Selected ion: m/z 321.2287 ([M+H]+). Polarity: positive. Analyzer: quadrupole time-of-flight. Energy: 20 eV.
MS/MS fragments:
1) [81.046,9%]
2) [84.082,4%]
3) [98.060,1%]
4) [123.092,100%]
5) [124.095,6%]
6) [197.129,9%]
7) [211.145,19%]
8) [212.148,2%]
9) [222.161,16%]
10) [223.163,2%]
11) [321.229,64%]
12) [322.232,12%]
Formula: C17H28N4O2
Groups: amide, methoxy, tertiary amine, pyrrolidine, pyrazole
Smiles: COC1CC(C(=O)N2CCCC2)N(Cc2cnn(C(C)C)c2)C1
